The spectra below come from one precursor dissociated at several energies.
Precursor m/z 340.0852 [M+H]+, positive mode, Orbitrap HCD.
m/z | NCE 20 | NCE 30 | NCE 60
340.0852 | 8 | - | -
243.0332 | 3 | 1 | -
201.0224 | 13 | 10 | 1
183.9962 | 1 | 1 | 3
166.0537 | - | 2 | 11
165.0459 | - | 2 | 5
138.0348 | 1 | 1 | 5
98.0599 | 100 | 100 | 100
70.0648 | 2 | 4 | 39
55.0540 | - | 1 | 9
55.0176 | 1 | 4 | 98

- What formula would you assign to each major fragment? 201.0224 C8H7ClFN2O+, 98.0599 C5H8NO+, 70.0648 C4H8N+, 55.0176 C3H3O+
- Which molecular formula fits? C15H15ClFN3O3
- Best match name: 6-({3-[(4-chloro-3-fluorophenoxy)methyl]-1,2,4-oxadiazol-5-yl}methyl)piperidin-2-one
- Structure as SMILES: O=C1CCCC(Cc2nc(COc3ccc(Cl)c(F)c3)no2)N1
